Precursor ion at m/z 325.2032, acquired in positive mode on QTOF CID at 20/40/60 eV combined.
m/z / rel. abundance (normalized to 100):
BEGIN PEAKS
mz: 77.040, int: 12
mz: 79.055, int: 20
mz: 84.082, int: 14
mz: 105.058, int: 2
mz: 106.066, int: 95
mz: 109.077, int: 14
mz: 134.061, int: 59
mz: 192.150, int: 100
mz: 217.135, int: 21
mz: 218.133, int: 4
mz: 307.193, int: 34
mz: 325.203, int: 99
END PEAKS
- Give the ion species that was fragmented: [M+H]+
- Can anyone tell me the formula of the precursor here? C19H25N4O+
- Annotate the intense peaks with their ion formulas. 192.150 C11H18N3+; 134.061 C8H8NO+; 106.066 C7H8N+
- Suggest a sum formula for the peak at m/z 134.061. C8H8NO+
- So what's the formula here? C19H24N4O
- Predicted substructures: amide, aniline nitrogen, pyridine, pyrrolidine
- Library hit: N-{[1-(2-cyclopropyl-1H-pyrrole-3-carbonyl)pyrrolidin-2-yl]methyl}-6-methylpyridin-2-amine
- SMILES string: c1c[nH]c(C2CC2)c1C(=O)N1CCCC1CNc1cccc(C)n1
